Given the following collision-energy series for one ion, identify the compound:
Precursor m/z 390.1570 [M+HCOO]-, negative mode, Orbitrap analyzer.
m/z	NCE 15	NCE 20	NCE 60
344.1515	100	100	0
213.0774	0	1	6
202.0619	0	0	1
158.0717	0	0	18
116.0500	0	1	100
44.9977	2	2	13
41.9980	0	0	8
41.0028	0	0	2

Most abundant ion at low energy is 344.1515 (C20H18N5O-); at high energy it is 116.0500 (C8H6N-).
fragments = 344.1515 C20H18N5O-; 158.0717 C9H8N3-; 116.0500 C8H6N-
formula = C20H19N5O
smiles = Cn1nccc1-c1ccc(CNC(=O)Cn2ccc3ccccc32)cn1
